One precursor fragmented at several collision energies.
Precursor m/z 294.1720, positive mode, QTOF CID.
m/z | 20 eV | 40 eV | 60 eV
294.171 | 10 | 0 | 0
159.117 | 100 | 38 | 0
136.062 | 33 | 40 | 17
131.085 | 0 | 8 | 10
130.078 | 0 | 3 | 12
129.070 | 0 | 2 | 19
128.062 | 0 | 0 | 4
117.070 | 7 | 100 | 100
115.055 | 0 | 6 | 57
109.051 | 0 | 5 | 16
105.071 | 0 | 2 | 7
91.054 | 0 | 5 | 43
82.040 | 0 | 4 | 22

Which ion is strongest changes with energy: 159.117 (C12H15+) at the low end, 117.070 (C9H9+) at the high end.
{"adduct": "[M+H]+", "fragments": "159.117 C12H15+; 136.062 C5H6N5+; 130.078 C10H10+; 129.070 C10H9+; 117.070 C9H9+; 115.055 C9H7+; 91.054 C7H7+", "formula": "C17H19N5", "smiles": "CC1(C)CCc2ccccc2C1Nc1nccn2cnnc12"}
